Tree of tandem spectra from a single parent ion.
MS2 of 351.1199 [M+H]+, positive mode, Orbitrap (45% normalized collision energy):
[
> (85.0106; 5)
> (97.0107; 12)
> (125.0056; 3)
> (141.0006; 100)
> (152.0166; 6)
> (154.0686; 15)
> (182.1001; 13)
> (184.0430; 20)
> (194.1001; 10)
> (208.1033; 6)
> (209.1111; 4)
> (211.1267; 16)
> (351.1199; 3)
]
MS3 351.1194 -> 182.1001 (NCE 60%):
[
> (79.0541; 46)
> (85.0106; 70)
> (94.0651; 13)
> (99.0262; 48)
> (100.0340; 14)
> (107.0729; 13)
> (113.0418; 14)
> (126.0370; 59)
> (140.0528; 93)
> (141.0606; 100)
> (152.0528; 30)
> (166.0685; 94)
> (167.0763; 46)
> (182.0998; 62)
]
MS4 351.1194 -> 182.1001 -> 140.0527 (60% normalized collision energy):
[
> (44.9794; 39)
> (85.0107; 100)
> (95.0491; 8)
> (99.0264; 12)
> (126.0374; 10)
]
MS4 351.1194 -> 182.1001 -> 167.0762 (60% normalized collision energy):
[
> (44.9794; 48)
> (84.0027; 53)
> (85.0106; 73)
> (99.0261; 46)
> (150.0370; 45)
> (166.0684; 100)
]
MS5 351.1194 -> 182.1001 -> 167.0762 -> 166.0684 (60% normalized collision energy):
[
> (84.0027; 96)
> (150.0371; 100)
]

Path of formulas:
C17H23N2O2S2+ -(C7H7NO2S)-> C10H16NS+ -(C3H6)-> C7H10NS+
C17H23N2O2S2+ -(C7H7NO2S)-> C10H16NS+ -(CH3)-> C9H13NS+ -(H)-> C9H12NS+
FORMULA: C17H22N2O2S2
SMILES: c1(C2CCCN(Cc3ccsc3C(=O)O)C2)nc(C(C)C)cs1
